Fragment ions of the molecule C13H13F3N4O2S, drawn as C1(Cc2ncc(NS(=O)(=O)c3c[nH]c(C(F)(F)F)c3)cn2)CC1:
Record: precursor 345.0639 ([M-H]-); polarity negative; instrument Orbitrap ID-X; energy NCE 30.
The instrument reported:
134.022 100
149.010 2
196.977 16
205.986 10
261.096 3
281.103 2
345.066 14
